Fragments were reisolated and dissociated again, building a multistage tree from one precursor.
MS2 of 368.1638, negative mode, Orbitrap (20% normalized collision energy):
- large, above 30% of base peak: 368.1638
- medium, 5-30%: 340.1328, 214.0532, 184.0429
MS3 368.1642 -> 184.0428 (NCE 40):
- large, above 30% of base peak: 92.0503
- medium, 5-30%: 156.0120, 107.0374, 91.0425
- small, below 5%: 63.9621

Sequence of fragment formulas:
C17H26N3O4S- -(C9H16N2O2)-> C8H10NO2S-
ADDUCT	[M-H]-
FORMULA	C17H27N3O4S
CLASS	Benzoic acids and derivatives
NAME	amisulpride
SMILES	c1(S(=O)(=O)CC)cc(C(=O)NCC2CCCN2CC)c(OC)cc1N
